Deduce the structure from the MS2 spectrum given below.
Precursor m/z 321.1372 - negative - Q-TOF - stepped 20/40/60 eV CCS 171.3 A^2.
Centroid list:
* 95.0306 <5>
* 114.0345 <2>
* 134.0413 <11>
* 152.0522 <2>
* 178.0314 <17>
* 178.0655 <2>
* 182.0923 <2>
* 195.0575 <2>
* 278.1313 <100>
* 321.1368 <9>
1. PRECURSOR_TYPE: [M-H]-
2. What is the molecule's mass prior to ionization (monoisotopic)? 322.1441
3. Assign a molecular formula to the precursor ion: C15H18FN4O3-
4. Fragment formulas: 278.1313 C14H17FN3O2-, 178.0314 C9H5FNO2-, 134.0413 C8H5FN-, 95.0306 C6H4F-
5. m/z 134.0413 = C8H5FN-
6. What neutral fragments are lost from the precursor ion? CHNO (isocyanic acid) to 278.1313
7. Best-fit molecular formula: C15H19FN4O3
8. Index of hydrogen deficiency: 8
9. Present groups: amide; urea; benzene ring; aryl fluoride
10. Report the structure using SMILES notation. NC(=O)N1CCCN(C(=O)CNC(=O)c2cccc(F)c2)CC1
